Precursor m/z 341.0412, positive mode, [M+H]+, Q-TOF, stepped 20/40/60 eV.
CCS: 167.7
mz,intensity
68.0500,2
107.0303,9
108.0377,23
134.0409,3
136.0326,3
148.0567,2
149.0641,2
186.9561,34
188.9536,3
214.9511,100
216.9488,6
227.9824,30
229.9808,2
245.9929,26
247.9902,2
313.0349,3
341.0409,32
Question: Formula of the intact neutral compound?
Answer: C13H14BrFN4O
Question: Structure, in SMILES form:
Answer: Cc1c(Br)ccc(F)c1C(=O)N(C)Cc1cn(C)nn1
